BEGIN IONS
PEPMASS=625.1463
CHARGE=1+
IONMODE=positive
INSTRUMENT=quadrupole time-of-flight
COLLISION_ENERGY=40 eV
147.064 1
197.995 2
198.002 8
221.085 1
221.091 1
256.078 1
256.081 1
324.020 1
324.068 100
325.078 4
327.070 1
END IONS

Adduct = [2M+Na]+
Formula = C13H16FNO4S
Fragments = 324.068 C13H16FNNaO4S+
Groups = carboxylic acid, sulfonamide, benzene ring, aryl fluoride
Smiles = O=C(O)C1(NS(=O)(=O)c2cccc(F)c2)CCCCC1
